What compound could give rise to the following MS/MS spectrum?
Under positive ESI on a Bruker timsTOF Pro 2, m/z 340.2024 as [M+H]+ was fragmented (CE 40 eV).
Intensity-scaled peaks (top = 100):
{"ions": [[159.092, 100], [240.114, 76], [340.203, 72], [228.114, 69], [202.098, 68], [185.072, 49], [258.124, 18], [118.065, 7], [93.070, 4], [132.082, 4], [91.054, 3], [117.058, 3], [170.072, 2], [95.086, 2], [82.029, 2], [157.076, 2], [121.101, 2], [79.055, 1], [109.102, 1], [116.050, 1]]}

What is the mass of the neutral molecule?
339.1947
What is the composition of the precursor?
C20H26N3O2+
Identify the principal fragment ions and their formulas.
240.114 C14H14N3O+, 228.114 C13H14N3O+, 202.098 C11H12N3O+, 185.072 C11H9N2O+, 159.092 C10H11N2+
Ion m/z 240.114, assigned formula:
C14H14N3O+
The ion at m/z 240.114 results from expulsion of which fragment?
C6H12O
What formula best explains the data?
C20H25N3O2
Ring/double-bond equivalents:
10
Contained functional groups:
amide, benzene ring, pyrazole
Canonical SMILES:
Cn1nc(-c2ccccc2)cc1C(=O)NC1CCOC2(CCCC2)C1
